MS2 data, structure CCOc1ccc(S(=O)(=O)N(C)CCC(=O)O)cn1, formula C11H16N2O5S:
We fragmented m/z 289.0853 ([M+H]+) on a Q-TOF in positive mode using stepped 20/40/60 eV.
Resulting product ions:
high (above 30% of base peak): 94.029 / 95.037 / 157.991 / 201.033 / 229.064 / 289.086
mid (5-30%): 77.026 / 110.024 / 186.023 / 203.031 / 261.054
low (below 5%): 66.034 / 77.039 / 78.034 / 204.033
CCS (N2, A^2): 160.8
